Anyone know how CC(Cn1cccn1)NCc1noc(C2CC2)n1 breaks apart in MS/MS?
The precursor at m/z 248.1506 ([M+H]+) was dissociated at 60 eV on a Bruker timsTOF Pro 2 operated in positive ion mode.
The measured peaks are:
masses: [112.0860,109.0766,96.0558,95.0611,85.0768,83.0611,82.0635,81.0453,80.0507,70.0660,69.0456,69.0340,68.0502]
heights: [6,27,3,7,3,15,4,100,2,48,23,13,6]
assignment: ["C5H10N3+","C6H9N2+","C4H6N3+","C5H7N2+",null,"C4H7N2+",null,"C4H5N2+","C5H6N+","C4H8N+","C3H5N2+",null,"C4H6N+"]
